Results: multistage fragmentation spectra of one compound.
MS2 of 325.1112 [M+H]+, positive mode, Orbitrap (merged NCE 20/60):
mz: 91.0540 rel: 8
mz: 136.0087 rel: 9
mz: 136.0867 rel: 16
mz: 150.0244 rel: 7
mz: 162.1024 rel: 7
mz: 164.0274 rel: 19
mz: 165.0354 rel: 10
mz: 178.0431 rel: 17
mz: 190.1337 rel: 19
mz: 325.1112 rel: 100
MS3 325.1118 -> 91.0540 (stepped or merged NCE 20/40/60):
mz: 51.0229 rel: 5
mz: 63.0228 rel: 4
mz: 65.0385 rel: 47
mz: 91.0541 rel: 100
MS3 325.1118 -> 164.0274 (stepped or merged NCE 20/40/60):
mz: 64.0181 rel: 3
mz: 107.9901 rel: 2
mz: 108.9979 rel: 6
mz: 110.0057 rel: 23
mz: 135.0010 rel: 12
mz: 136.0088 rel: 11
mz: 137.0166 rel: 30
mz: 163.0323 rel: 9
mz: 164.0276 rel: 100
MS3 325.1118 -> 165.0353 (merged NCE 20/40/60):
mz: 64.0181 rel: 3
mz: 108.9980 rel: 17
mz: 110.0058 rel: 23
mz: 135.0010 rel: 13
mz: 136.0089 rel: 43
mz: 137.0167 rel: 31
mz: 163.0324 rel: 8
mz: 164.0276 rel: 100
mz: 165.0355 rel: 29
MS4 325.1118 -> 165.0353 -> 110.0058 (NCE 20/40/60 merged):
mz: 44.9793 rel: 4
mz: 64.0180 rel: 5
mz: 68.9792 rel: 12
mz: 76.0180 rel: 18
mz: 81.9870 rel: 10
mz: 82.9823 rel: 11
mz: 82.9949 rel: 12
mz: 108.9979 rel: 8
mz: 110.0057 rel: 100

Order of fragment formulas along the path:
C17H17N4OS+ -(C10H10N4OS)-> C7H7+
C17H17N4OS+ -(C10H11NO)-> C7H6N3S+
C17H17N4OS+ -(C10H10NO)-> C7H7N3S+
Question: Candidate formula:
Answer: C17H16N4OS
Question: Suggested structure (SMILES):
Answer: O=C1CN(c2ncnc3ccsc23)CCN1Cc1ccccc1
